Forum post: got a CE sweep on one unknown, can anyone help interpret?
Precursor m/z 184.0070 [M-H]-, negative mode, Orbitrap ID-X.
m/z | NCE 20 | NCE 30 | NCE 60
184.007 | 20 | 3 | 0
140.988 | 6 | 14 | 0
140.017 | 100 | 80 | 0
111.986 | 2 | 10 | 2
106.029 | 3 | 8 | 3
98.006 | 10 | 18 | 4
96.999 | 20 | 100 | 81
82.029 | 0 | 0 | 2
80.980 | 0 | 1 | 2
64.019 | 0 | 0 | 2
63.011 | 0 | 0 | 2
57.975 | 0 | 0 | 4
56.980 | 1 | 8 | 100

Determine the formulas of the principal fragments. 140.988 C5H3NO2S-; 140.017 C6H6NOS-; 111.986 C4H2NOS-; 98.006 C4H4NS-; 96.999 C4H3NS-
State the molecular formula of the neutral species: C7H7NO3S
What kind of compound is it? Organic nitrogen compounds > Organonitrogen compounds > N-arylamides
Annotation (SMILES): CC(=O)Nc1ccc(C(=O)O)s1
